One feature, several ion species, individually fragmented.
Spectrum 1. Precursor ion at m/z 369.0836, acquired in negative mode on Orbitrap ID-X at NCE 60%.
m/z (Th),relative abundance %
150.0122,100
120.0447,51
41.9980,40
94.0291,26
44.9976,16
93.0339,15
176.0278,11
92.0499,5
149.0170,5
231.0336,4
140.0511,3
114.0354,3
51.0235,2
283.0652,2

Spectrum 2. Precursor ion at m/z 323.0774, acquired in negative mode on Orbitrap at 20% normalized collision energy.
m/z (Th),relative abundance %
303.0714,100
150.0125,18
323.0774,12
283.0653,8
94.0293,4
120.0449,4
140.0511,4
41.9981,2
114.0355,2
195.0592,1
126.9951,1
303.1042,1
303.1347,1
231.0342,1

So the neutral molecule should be 324.0854 from 369.0836 as [M+HCOO]-; 324.0847 from 323.0774 as [M-H]-.
FORMULA: C14H14F2N4OS
FRAGMENTS: from the [M-H]- precursor, 303.0714 C14H12FN4OS-, 283.0653 C14H11N4OS-, 150.0125 C6H4N3S-, 120.0449 C7H6NO-, 94.0293 C5H4NO-
SMILES: O=C(NC1CN(c2ncnc3ccsc23)C1)C1CC(F)(F)C1
